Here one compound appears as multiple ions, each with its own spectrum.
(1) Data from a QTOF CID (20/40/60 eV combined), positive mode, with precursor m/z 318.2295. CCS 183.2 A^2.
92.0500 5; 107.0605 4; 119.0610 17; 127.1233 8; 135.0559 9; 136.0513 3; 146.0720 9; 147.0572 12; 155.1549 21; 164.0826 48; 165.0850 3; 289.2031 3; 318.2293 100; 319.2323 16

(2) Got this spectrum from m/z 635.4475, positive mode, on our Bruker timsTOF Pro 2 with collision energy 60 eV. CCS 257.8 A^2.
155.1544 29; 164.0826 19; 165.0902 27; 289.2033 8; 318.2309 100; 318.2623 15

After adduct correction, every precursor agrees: 317.2222 from 318.2295 as [M+H]+, 317.2201 from 635.4475 as [2M+H]+.
{"formula": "C17H27N5O", "fragments": "from the [M+H]+ precursor, 164.0826 C8H10N3O+, 155.1549 C9H19N2+, 147.0572 C8H7N2O+, 135.0559 C7H7N2O+, 119.0610 C7H7N2+", "smiles": "O=C(c1cn[nH]c1C1CCNC1)N1CCC(N2CCCCC2)C1", "name": "1-{1-[5-(pyrrolidin-3-yl)-1H-pyrazole-4-carbonyl]pyrrolidin-3-yl}piperidine"}
